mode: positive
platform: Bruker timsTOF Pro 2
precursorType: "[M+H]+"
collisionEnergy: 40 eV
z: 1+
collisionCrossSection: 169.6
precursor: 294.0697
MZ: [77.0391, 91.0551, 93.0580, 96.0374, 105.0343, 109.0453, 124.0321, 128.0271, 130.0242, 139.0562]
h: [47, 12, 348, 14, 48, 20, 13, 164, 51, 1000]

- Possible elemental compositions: C15H13ClFNO2 (+1.8 ppm), C17H12NO2P (+6.3 ppm), C7H18Cl2FN5S (-6.7 ppm), C18H9F2NO (-9.5 ppm); 46 CHNOPSFCl formulas within 10 ppm
- So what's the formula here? C15H13ClFNO2
- Can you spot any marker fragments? 77.0391 = phenyl
- functional_groups: amide; methoxy; benzene ring; aryl fluoride; aryl chloride
- Structure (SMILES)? COc1ccc(CC(=O)Nc2cccc(Cl)c2)cc1F
